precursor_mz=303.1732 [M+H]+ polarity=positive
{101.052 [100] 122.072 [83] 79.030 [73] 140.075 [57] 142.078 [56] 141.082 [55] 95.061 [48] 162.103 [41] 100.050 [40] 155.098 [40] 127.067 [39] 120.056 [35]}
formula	C15H19FN6
fragments	162.103 C9H12N3+, 142.078 C6H9FN3+, 127.067 C6H8FN2+, 122.072 C6H8N3+, 120.056 C6H6N3+, 95.061 C5H7N2+, 79.030 C4H3N2+
groups	piperazine; pyrimidine; aryl fluoride
smiles	C1CN(c2cnccn2)C(C)CN1c1nc(C)nc(C)c1F
instrument	Bruker timsTOF Pro 2
collision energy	60 eV
ccs	172.0
